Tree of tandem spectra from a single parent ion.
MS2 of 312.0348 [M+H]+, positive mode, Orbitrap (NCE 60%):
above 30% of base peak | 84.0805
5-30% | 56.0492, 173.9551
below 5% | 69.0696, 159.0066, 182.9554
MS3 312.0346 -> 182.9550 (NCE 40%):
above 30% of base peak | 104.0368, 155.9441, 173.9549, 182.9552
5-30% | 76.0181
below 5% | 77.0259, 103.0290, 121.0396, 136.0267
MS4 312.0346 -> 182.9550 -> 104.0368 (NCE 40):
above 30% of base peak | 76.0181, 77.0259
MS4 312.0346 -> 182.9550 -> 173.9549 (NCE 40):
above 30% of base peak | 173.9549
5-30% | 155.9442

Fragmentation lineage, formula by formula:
C12H15BrN3O2+ -(C6H11NO2)-> C6H4BrN2+ -(Br)-> C6H4N2+
Formula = C12H14BrN3O2
Smiles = O=C1NCCCCC1NC(=O)c1ccc(Br)cn1
